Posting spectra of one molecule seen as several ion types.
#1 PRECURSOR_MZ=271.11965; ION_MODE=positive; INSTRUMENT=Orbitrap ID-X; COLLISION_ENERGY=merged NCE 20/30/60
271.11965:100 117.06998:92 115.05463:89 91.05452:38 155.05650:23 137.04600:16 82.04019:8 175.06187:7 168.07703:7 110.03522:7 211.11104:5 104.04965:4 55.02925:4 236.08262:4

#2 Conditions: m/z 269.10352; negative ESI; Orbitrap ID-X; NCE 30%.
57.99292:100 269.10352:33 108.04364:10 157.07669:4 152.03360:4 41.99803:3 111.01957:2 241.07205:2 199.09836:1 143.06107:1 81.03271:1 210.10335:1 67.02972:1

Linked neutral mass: 270.1124 from 271.11965 as [M+H]+; 270.1108 from 269.10352 as [M-H]-
Question: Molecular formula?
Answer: C14H14N4O2
Question: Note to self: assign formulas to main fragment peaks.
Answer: from the [M-H]- precursor, 152.03360 C5H4N4O2-; 108.04364 C4H4N4-; 57.99292 CNO2-
Question: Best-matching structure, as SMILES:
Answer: O=C(NO)c1cnc(NC2(c3ccccc3)CC2)nc1
